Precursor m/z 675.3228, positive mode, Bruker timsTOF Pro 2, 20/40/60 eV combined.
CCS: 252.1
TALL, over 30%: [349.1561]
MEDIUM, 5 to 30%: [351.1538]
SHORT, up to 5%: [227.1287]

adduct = [2M+Na]+
formula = C16H26N2O3S
precursor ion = C32H52N4NaO6S2+
